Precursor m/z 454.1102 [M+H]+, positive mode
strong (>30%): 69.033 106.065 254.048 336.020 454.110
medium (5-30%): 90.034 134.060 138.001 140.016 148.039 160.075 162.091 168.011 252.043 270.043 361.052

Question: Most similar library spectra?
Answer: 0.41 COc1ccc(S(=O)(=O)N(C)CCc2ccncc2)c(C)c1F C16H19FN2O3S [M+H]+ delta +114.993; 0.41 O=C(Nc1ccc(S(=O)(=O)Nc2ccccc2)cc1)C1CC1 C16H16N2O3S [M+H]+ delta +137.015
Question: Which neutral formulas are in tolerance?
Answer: C19H23N3O6S2 (+0.2 ppm), C18H23Cl2F2N3O4 (-1.0 ppm), C18H26F2NO4PS2 (+4.5 ppm); 151 CHNOPSFCl formulas within 5 ppm
Question: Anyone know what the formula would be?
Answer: C19H23N3O6S2
Question: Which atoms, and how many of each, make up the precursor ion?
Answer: C19H24N3O6S2+
Question: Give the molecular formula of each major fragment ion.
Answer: 254.048 C11H12NO4S+, 106.065 C7H8N+, 69.033 C4H5O+
Question: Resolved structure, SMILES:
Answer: COc1ccc(N2C(=O)C(C)CS2(=O)=O)cc1S(=O)(=O)N(C)CCc1ccncc1
Question: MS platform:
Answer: Orbitrap ID-X
Question: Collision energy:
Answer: stepped or merged NCE 20/45/60
